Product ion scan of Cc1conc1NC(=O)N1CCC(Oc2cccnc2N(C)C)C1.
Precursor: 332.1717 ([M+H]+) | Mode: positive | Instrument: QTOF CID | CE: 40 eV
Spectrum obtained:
124.0637,0.10  125.0351,0.04  137.0718,0.02  139.0872,1.00  208.1450,0.10  219.1010,0.02
